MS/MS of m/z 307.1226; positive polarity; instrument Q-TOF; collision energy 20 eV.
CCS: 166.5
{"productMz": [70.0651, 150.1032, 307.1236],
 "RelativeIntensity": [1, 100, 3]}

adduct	[M+H]+
neutral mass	306.1150
candidate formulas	C12H12F2N8 (+0.1 ppm), C14H15F5N2 (-0.7 ppm), C14H18N4O2S (+0.9 ppm), C8H21Cl2FN6O (+5.0 ppm), C11H20Cl2N6 (+8.7 ppm); 42 CHNOPSFCl formulas within 10 ppm
formula	C14H18N4O2S
fragments	150.1032 C8H12N3+
smiles	c1sc(C2CCCN2Cc2cc[nH]n2)nc1C(=O)OCC
